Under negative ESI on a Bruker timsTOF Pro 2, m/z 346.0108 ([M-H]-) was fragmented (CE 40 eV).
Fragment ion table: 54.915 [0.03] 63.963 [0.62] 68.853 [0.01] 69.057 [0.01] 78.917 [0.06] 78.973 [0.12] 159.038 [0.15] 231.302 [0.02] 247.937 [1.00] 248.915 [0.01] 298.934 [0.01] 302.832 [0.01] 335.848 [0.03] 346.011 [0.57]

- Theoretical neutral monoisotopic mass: 347.0191
- Major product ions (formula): 247.937 C7H7BrNO2S-, 78.973 HNO2S-, 63.963 O2S-
- Neutral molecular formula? C13H18BrNO3S
- Functional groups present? alcohol; sulfonamide; benzene ring; aryl bromide
- SMILES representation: Brc1ccc(CS(=O)(=O)NC2CCCCC2O)cc1
